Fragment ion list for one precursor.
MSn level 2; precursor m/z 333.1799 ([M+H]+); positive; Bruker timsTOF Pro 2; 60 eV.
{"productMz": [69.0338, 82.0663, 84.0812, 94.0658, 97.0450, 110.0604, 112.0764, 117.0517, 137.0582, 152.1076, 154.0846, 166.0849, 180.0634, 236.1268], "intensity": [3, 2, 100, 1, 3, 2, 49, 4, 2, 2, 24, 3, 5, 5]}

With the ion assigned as [M+H]+, the free molecule has mass 333.1799 - 1.0073 = 332.1726.
formula_candidates=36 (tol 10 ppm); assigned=C16H23F3N2O2; error=+4.4 ppm; rdbe=5
The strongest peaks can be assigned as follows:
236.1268 C11H17F3NO+, loss of C5H7NO
180.0634 C7H9F3NO+, loss of C9H15NO
166.0849 C7H11F3N+, loss of C9H13NO2
154.0846 C6H11F3N+, loss of C10H13NO2
117.0517 C6H7F2+, loss of C10H17FN2O2
112.0764 C6H10NO+, loss of C10H14F3NO
84.0812 C5H10N+, loss of C11H14F3NO2; tetrahydropyridinium (piperidine type)
Give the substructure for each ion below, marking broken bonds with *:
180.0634 *C(=O)N1CCCC(C(F)(F)F)C1
154.0846 *N1CCCC(C(F)(F)F)C1
The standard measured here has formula C16H23F3N2O2 and structure O=C(C1CC1)N1CCCC(C(=O)N2CCCC(C(F)(F)F)C2)C1.
